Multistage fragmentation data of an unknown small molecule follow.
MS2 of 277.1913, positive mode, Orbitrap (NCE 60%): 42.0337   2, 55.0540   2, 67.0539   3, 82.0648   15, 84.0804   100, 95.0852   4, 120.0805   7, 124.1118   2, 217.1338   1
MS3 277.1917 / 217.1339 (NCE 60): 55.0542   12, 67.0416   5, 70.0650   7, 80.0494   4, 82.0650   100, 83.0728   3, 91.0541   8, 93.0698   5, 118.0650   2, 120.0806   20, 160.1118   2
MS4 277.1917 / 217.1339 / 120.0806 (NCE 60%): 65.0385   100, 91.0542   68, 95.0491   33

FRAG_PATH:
C16H25N2O2+, minus C3H8O gives C13H17N2O+, minus C5H7NO gives C8H10N+
Adduct	[M+H]+
Formula	C16H24N2O2
Smiles	Cc1ccccc1NC(=O)CN1CCCC1CC(C)O
